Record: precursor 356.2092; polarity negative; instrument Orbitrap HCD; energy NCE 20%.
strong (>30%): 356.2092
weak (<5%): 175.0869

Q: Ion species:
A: [M-H]-
Q: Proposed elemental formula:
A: C19H27N5O2
Q: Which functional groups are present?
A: amide; alcohol; pyrazole
Q: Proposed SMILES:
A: O=C(CCc1n[nH]c2c1CCCC2)NC1CC(Cn2cccn2)CC1O
